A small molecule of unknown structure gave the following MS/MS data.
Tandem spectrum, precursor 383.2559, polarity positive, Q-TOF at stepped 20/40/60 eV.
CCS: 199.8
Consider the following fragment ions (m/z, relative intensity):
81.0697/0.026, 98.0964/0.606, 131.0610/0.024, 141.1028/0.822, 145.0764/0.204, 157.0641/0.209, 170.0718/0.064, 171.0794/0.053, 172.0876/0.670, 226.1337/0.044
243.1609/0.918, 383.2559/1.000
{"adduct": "[M+H]+", "fragments": "243.1609 C14H19N4+; 172.0876 C10H10N3+; 141.1028 C7H13N2O+", "formula": "C21H30N6O", "rdbe": "10", "smiles": "CC1(C)Cc2c(cnn2-c2ccncc2)CN(C(=O)NC2CCCCNC2)C1"}
